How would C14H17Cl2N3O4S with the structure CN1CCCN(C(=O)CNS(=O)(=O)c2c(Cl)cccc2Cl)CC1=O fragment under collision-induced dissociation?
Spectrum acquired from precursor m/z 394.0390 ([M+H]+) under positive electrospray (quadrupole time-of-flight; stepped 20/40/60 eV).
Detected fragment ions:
99.0918 = 221 <C5H11N2+>
101.1077 = 163 <C5H13N2+>
127.0503 = 126 <C5H7N2O2+>
127.0867 = 198 <C6H11N2O+>
128.1183 = 106 <C6H14N3+>
129.1026 = 567 <C6H13N2O+>
140.1183 = 197 <C7H14N3+>
144.9608 = 301 <C6H3Cl2+>
160.9560 = 150
184.1085 = 1000 <C8H14N3O2+>
208.9224 = 229 <C6H3Cl2O2S+>
366.0450 = 92 <C13H18Cl2N3O3S+>
394.0393 = 690 <C14H18Cl2N3O4S+>
CCS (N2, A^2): 178.3
